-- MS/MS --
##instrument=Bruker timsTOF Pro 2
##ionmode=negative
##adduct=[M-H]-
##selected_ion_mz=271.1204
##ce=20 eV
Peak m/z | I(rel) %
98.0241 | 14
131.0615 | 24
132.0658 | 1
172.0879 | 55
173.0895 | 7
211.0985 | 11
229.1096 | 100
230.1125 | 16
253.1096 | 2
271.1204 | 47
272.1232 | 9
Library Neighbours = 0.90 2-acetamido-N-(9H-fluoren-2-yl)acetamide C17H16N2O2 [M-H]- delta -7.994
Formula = C14H16N4O2
Smiles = CC(=O)NCC(=O)Nc1ccccc1-n1nccc1C
